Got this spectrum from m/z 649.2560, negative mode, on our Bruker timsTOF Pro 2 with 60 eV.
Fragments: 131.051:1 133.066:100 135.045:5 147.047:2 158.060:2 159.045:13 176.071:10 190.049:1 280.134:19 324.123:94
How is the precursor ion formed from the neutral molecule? [2M-H]-
Molecular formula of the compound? C19H19NO4
Compound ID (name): 4-{2-[(3,4-dihydro-2H-1-benzopyran-4-yl)formamido]ethyl}benzoic acid
Propose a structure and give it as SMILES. O=C(O)c1ccc(CCNC(=O)C2CCOc3ccccc32)cc1
